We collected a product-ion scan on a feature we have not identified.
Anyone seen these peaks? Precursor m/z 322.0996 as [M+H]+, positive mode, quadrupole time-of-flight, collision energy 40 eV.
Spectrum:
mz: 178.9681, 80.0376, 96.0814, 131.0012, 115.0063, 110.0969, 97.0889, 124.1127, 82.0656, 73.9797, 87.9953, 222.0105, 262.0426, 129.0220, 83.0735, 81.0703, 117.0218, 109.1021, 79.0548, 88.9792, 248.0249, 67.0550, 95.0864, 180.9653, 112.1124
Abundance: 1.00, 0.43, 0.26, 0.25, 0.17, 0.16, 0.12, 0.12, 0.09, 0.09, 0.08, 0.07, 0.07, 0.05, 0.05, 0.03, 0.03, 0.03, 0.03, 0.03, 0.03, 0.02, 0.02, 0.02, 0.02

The [M+H]+ assignment implies a neutral mass of 322.0996 - 1.0073 = 321.0923 Da.
Within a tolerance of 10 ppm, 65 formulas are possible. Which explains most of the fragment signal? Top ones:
C9H14F2N7O2P +2.7 ppm, 99%
C12H20ClN3O3S +2.9 ppm, 99%
C11H20N3O4PS +3.5 ppm, 99%
On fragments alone C12H20ClN3O3S and C9H14F2N7O2P are a draw. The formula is C12H20ClN3O3S (+2.9 ppm, RDBE 4).
Working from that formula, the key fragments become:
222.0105 C6H9ClN3O2S+, loss of C6H12O
178.9681 C4H4ClN2O2S+, loss of C8H17NO
124.1127 C8H14N+, loss of C4H7ClN2O3S
115.0063 C4H4ClN2+, loss of C8H17NO3S
110.0969 C7H12N+, loss of C5H9ClN2O3S
97.0889 C6H11N+, loss of C6H10ClN2O3S
96.0814 C6H10N+, loss of C6H11ClN2O3S
82.0656 C5H8N+, loss of C7H13ClN2O3S
80.0376 C4H4N2+, loss of C8H17ClNO3S
Structural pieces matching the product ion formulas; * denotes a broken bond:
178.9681 *S(=O)(=O)c1c(Cl)cnn1C
124.1127 *CC1(CC)CCCN(*)C1
115.0063 *c1c(Cl)cnn1C
110.0969 *N1CCCC(*)(CC)C1
The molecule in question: {1-[(4-chloro-1-methyl-1H-pyrazol-5-yl)sulfonyl]-3-ethylpiperidin-3-yl}methanol (C12H20ClN3O3S), SMILES CCC1(CO)CCCN(S(=O)(=O)c2c(Cl)cnn2C)C1.
